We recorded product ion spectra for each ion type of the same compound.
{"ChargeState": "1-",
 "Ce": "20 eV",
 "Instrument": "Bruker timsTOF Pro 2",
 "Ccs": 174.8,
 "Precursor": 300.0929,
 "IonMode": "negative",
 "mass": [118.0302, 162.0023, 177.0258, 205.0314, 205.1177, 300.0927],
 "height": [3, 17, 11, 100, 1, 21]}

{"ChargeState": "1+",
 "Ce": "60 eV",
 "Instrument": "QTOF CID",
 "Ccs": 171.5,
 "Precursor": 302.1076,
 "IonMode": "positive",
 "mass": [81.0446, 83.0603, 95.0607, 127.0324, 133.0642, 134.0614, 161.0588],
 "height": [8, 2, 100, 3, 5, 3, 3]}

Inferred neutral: 301.1002 from 300.0929 as [M-H]-, 301.1003 from 302.1076 as [M+H]+
1. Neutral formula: C14H15N5OS
2. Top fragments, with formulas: from the [M-H]- precursor, 205.0314 C9H7N3OS-; 177.0258 C7H5N4S-
3. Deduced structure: O(C)c1ccc(-c2nnc(SCc3nccn3C)[nH]2)cc1
4. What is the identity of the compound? 3-(4-methoxyphenyl)-5-{[(1-methyl-1H-imidazol-2-yl)methyl]sulfanyl}-4H-1,2,4-triazole
